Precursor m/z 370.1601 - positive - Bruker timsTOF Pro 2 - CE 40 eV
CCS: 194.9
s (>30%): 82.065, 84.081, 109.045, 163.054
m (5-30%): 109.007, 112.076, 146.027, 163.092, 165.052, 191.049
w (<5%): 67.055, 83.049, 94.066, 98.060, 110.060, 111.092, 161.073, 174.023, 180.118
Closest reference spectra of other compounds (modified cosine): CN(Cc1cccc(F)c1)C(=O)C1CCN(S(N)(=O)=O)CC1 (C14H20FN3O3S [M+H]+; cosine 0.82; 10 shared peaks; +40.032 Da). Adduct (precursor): [M+H]+. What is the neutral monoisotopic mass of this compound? 369.1522. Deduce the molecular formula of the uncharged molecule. C17H24FN3O3S. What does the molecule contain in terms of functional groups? amide, sulfonamide, benzene ring, piperidine, aryl fluoride. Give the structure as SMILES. NS(=O)(=O)N1CCC(C(=O)NC2CCC(c3ccc(F)cc3)C2)CC1. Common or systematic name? N-[3-(4-fluorophenyl)cyclopentyl]-1-sulfamoylpiperidine-4-carboxamide.
